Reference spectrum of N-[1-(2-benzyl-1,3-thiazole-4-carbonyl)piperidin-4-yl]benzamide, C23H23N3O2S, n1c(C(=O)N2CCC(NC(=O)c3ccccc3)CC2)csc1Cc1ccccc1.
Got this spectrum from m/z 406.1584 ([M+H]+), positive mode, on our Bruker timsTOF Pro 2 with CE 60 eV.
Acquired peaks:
strong (>30%): 77.0387 91.0548 105.0339 134.0191 202.0324
medium (5-30%): 123.0265 147.0267 173.0297 174.0373 204.0307
weak (<5%): 103.0540 130.0654 136.0150
Collision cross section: 194.2
